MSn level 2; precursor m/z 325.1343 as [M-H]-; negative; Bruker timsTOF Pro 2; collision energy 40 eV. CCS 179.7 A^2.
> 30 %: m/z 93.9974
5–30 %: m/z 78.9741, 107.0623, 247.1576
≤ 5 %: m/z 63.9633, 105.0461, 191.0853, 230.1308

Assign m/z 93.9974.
CH4NO2S-
Loss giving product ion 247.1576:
CH2O2S
Based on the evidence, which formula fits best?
C14H22N4O3S
What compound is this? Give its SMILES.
CS(=O)(=O)NCC1CCCCN1C(=O)c1n[nH]c2c1CCC2
